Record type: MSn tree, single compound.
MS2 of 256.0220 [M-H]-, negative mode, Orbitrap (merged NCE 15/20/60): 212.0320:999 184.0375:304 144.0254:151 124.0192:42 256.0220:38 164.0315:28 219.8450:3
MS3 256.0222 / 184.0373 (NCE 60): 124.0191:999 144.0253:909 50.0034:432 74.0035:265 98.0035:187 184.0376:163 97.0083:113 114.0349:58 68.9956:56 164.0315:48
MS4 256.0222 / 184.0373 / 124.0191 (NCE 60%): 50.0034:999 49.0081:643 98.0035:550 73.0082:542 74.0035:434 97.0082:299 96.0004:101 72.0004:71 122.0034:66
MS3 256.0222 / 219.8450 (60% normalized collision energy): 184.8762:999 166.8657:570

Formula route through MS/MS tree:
C11H5F3NO3-, minus C2O3 gives C9H5F3N-, minus F3H3 gives C9H2N-
So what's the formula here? C11H6F3NO3
Structure, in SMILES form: O=C(O)c1ncoc1-c1cccc(C(F)(F)F)c1
